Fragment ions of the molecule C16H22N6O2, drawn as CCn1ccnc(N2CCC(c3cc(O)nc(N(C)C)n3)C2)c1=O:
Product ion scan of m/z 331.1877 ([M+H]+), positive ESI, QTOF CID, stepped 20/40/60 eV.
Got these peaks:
Tall (30-100%): 331.1879 [C16H23N6O2+] | Medium (5-30%): 71.0612, 122.0606, 124.0512 [C5H6N3O+], 152.0824 [C7H10N3O+], 180.1137 [C9H14N3O+], 192.1138 [C10H14N3O+], 244.1087
Collision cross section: 176.5
